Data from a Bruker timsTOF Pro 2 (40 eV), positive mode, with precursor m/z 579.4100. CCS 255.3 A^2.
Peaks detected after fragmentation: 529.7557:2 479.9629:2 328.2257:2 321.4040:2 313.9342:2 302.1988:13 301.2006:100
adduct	[2M+Na]+
formula	C15H26N4O
precursor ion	C30H52N8NaO2+
fragments	301.2006 C15H26N4NaO+
